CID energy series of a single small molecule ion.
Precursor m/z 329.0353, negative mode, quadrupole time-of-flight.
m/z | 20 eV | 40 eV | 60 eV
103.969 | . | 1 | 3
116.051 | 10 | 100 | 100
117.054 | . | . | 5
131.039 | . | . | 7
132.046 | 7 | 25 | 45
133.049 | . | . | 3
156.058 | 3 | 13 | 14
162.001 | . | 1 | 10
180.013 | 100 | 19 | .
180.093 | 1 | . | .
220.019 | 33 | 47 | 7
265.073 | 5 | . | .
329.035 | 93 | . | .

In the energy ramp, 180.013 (C8H6NO2S-) starts as the base peak and 116.051 (C8H6N-) ends as it.
1. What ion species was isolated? [M-H]-
2. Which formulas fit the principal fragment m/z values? 220.019 C9H6N3O2S-; 180.013 C8H6NO2S-; 162.001 C8H4NOS-; 116.051 C8H6N-
3. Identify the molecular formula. C14H10N4O4S
4. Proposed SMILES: Cc1cc(C#N)ccc1S(=O)(=O)Nc1nnc(-c2ccco2)o1
5. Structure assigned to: 4-cyano-N-[5-(furan-2-yl)-1,3,4-oxadiazol-2-yl]-2-methylbenzene-1-sulfonamide
